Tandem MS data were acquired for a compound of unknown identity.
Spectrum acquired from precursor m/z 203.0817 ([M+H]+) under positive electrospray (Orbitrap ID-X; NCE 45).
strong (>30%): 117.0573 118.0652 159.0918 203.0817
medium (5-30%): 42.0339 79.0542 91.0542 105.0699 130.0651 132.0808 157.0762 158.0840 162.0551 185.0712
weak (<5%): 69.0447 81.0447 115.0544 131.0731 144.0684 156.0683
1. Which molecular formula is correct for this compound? C11H10N2O2
2. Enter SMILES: Cc1cc(-n2ccnc2)ccc1C(=O)O
